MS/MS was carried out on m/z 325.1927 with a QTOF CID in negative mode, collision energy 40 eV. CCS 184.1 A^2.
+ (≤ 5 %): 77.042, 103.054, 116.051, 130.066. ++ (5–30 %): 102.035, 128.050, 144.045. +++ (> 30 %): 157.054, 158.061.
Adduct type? [M-H]-. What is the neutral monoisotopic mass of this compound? 326.1994. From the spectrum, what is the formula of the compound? C20H26N2O2. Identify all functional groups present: amide; benzene ring; pyridine. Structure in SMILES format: O=C(Cn1ccc(=O)c2ccccc21)NCCCC1CCCCC1.
